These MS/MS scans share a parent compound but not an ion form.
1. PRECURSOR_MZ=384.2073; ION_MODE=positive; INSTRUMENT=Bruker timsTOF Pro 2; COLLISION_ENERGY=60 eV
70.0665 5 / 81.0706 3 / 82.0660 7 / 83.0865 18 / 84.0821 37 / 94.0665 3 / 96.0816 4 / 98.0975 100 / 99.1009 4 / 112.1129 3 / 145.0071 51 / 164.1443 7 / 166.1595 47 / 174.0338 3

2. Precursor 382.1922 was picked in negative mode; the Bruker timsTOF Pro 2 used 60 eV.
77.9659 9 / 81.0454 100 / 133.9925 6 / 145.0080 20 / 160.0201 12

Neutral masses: 383.2000 from 384.2073 as [M+H]+; 383.1995 from 382.1922 as [M-H]-.
1. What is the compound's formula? C17H29N5O3S
2. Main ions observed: from the [M+H]+ precursor, 166.1595 C11H20N+; 145.0071 C4H5N2O2S+; 98.0975 C6H12N+; 84.0821 C5H10N+; 83.0865 C6H11+
3. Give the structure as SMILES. Cn1cc(S(=O)(=O)NCC(=O)NC2CCN(CC3CCCC3)CC2)cn1
4. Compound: N-[1-(cyclopentylmethyl)piperidin-4-yl]-2-(1-methyl-1H-pyrazole-4-sulfonamido)acetamide
